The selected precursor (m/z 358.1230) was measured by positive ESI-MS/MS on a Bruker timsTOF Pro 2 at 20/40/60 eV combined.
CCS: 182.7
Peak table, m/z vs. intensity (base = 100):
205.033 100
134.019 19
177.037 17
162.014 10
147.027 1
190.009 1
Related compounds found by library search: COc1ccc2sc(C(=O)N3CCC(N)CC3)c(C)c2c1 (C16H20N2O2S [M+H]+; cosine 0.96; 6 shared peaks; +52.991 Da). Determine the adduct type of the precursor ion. [M+H]+. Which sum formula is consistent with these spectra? C18H19N3O3S. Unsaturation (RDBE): 11. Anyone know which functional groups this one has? amide, methoxy, benzene ring, piperidine, thiophene. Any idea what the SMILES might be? n1conc1C1CCCCN1C(=O)c1sc2ccc(OC)cc2c1C.
